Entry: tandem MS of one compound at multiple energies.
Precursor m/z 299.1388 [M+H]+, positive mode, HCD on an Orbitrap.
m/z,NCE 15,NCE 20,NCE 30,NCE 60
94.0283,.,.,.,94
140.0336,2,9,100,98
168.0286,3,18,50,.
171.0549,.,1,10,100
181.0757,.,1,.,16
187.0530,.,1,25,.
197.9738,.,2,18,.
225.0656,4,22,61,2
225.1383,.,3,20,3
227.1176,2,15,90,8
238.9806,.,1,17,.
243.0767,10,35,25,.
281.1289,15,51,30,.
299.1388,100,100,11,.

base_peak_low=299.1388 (C17H19N2O3+); base_peak_high=171.0549 (C10H7N2O+)
{"fragments": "281.1289 C17H17N2O2+, 243.0767 C13H11N2O3+, 227.1176 C14H15N2O+, 225.1383 C15H17N2+, 225.0656 C13H9N2O2+, 181.0757 C12H9N2+, 171.0549 C10H7N2O+, 94.0283 C5H4NO+", "formula": "C17H18N2O3", "smiles": "CCCCN(C(=O)c1cccc(C(=O)O)n1)c1ccccc1", "name": "6-[butyl(phenyl)carbamoyl]pyridine-2-carboxylic acid"}
